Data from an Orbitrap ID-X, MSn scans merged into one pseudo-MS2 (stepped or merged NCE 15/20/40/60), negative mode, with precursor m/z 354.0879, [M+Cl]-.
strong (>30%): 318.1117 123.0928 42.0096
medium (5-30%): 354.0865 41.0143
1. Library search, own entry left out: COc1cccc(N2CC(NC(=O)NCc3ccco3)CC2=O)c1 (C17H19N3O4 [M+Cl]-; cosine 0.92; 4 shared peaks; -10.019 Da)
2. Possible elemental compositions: C14H22ClNO5 (-0.5 ppm), C10H18ClF4N5 (-0.6 ppm), C15H26ClNS2 (-3.2 ppm), C15H18ClN5O (-4.7 ppm); 26 CHNOPSFCl formulas within 5 ppm
3. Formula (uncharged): C15H18ClN5O
4. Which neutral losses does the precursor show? ClH (hydrogen chloride) to 318.1117
5. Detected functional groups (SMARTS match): amide; benzene ring; aryl chloride
6. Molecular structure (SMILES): O=C(NCc1nnnn1C1CCCCC1)c1ccccc1Cl
